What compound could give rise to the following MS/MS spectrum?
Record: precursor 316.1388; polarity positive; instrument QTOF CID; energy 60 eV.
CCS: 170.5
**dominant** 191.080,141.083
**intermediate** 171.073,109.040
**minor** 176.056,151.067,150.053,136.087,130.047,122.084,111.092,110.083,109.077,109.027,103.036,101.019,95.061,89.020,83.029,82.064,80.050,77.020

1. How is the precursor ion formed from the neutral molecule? [M+H]+
2. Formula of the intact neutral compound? C13H16F3N5O
3. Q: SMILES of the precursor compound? Cc1cc(C(=O)NC(c2c(C)nn(C)c2C)C(F)(F)F)[nH]n1
